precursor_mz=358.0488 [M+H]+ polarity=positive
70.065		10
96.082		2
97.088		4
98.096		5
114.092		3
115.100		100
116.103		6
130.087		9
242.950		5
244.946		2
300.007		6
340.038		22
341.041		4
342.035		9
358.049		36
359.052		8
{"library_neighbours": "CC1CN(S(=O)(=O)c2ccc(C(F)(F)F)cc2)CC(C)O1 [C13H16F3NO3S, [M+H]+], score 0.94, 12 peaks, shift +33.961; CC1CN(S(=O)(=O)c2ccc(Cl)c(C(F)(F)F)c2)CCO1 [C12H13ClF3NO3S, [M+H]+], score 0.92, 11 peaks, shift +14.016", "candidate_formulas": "C13H15ClF3NO3S (+0.6 ppm), C8H12F5N3O5S (-0.7 ppm), C8H15F3NO9P (-6.0 ppm), C12H17ClFNO6S (-9.5 ppm); 132 CHNOPSFCl formulas within 10 ppm", "formula": "C13H15ClF3NO3S", "smiles": "S(=O)(=O)(c1ccc(Cl)c(C(F)(F)F)c1)N1CC(C)OC(C)C1", "instrument": "Bruker timsTOF Pro 2", "collision_energy": "20 eV", "ccs": "171.3"}
